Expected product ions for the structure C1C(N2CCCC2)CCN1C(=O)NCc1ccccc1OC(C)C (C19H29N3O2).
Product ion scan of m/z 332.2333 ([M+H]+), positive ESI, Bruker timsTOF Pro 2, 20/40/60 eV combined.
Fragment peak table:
[107.0500 <100.0> C7H7O+; 332.2339 <76.0> C19H30N3O2+; 149.0971 <56.7> C10H13O+; 139.0876 <17.3> C7H11N2O+; 167.1188 <14.4> C9H15N2O+; 77.0394 <11.3> C6H5+; 79.0552 <8.0> C6H7+; 113.1082 <7.6> C6H13N2+; 289.2283 <7.2>; 182.1297 <6.1> C9H16N3O+; 141.1394 <4.8> C8H17N2+; 124.1129 <3.7> C8H14N+]
